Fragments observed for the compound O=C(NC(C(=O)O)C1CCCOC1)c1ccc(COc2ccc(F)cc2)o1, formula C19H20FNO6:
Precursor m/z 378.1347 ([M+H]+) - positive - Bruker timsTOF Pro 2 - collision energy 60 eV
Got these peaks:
above 30% of base peak	108.021; 80.026; 115.055
5-30%	163.056; 135.061; 97.065; 133.046
